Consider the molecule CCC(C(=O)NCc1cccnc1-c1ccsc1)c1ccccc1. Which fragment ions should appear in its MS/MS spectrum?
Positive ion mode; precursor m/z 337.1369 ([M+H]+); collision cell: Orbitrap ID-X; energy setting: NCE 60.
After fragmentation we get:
91.0539;64%
119.0850;3%
130.0649;27%
141.0573;5%
147.0263;8%
173.0294;27%
174.0372;100%
